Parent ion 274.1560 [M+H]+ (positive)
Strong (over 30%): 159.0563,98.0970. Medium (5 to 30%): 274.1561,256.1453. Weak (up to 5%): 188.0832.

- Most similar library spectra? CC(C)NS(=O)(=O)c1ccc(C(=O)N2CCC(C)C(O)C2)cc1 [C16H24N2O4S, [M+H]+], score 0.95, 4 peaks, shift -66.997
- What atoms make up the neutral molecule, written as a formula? C15H19N3O2
- State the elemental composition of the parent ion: C15H20N3O2+
- Which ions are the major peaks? 256.1453 C15H18N3O+; 159.0563 C9H7N2O+; 98.0970 C6H12N+
- Suggested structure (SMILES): Cc1cc(C(=O)N2CCCC2(C)CO)c2n[nH]cc2c1
- Which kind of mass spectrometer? Bruker timsTOF Pro 2
- CE: 20 eV
- CCS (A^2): 163.7
